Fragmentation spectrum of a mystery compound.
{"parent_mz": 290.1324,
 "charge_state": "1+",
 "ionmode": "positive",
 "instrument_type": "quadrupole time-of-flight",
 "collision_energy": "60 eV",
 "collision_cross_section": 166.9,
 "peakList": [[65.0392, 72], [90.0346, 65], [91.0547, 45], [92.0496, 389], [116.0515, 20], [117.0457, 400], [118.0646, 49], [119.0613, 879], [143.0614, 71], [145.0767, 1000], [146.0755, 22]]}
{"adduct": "[M+H-H2O]+", "precursor_ion": "C15H20N3OS+", "formula": "C15H21N3O2S", "smiles": "Cc1cccc2nc(CS(=O)CC(=O)NC(C)(C)C)cn12"}
